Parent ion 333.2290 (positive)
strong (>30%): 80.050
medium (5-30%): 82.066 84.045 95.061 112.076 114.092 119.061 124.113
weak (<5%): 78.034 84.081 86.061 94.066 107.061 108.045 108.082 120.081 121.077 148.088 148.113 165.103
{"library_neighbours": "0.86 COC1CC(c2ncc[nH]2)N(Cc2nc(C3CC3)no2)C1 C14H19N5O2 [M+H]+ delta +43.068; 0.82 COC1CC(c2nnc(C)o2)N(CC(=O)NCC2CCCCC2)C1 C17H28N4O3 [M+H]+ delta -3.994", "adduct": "[M+H]+", "candidate_formulas": "C18H28N4O2 (+1.5 ppm), C13H26F2N8 (-9.4 ppm), C18H33FO2S (+9.6 ppm); 15 CHNOPSFCl formulas within 10 ppm", "formula": "C18H28N4O2", "smiles": "C(C(=O)N(C1CCCC1)C1CC1)N1CC(OC)CC1c1ncc[nH]1", "instrument": "Bruker timsTOF Pro 2", "collision_energy": "60 eV", "ccs": "182.7"}
